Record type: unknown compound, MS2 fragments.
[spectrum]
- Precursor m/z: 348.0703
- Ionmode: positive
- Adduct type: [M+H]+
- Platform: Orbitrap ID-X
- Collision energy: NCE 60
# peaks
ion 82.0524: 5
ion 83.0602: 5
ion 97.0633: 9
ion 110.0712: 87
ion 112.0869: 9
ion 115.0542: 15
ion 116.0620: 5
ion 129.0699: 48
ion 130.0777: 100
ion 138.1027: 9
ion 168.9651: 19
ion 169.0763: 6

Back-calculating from [M+H]+, 348.0703 - 1.0073 yields a neutral mass of 347.0630 Da.
Allowing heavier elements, C16H18BrN3O fits at -0.9 ppm (RDBE 9).
Major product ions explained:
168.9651 C7H6Br+, loss of C9H13N3O
130.0777 C10H10+, loss of C6H9BrN3O
129.0699 C10H9+, loss of C6H10BrN3O
112.0869 C5H10N3+, loss of C11H9BrO
110.0712 C5H8N3+, loss of C11H11BrO
Substructure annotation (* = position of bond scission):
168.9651 *Cc1ccccc1Br
130.0777 *c1ccccc1CC1(*)CC1
129.0699 *c1ccccc1CC1(*)CC1
112.0869 *N(C)c1ccn(C)n1
Correct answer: CN(C(=O)C1(Cc2ccccc2Br)CC1)c1ccn(C)n1 with formula C16H18BrN3O
